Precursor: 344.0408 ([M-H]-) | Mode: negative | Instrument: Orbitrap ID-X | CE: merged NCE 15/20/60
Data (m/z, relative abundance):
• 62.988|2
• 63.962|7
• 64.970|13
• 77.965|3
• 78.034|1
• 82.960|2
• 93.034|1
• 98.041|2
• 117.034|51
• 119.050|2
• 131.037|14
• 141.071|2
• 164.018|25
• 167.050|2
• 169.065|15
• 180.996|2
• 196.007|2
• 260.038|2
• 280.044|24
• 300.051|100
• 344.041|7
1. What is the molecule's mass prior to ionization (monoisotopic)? 345.0482
2. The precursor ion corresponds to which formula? C14H12F2NO5S-
3. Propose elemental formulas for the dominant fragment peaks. 300.051 C13H12F2NO3S-, 280.044 C13H11FNO3S-, 164.018 C5H7FNO2S-, 117.034 C8H5O-, 64.970 HO2S-
4. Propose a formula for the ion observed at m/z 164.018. C5H7FNO2S-
5. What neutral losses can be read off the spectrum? CO2 (carbon dioxide) to 300.051
6. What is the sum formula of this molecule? C14H13F2NO5S
7. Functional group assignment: carboxylic acid, sulfonamide, benzene ring, piperidine, furan
8. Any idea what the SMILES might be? O=C(O)C1CN(S(=O)(=O)c2cc3ccccc3o2)CCC1(F)F
